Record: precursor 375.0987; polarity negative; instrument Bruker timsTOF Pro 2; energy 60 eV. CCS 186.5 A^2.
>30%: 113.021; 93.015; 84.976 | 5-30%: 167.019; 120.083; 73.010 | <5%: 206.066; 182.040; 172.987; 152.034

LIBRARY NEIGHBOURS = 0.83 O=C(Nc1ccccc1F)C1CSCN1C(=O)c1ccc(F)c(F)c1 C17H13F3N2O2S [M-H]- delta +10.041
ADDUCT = [M-H]-
FORMULA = C19H18F2N2O2S
FRAGMENTS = 113.021 C6H3F2-, 93.015 C6H2F-
GROUPS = amide, thioether, benzene ring, aryl fluoride
SMILES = Cc1ccc(NC(=O)C2CSCN2C(=O)c2cc(F)cc(F)c2)c(C)c1
